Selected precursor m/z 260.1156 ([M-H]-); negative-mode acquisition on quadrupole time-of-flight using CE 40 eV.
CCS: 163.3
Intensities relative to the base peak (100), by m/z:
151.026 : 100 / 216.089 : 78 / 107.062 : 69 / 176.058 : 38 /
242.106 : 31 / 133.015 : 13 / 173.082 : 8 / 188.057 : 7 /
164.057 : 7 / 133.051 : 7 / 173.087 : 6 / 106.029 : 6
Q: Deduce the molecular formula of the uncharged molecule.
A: C12H15N5O2
Q: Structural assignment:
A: O=c1nc(N2CCOC3CCCC32)[nH]c2[nH]ncc12
